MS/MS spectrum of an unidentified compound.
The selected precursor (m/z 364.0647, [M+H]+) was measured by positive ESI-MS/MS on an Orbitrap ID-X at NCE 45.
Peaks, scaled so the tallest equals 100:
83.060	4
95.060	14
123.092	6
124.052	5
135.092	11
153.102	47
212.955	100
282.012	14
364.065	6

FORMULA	C16H18BrN3O2
NAME	1-{[1-(2-bromo-5-methoxybenzoyl)azetidin-3-yl]methyl}-4-methyl-1H-pyrazole
SMILES	COc1ccc(Br)c(C(=O)N2CC(Cn3cc(C)cn3)C2)c1
